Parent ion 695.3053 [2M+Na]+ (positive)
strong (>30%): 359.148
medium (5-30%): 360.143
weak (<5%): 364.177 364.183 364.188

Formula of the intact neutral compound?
C19H20N4O2
Annotate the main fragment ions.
359.148 C19H20N4NaO2+
Which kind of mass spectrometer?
Bruker timsTOF Pro 2
Collision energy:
20/40/60 eV combined
CCS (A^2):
262.5
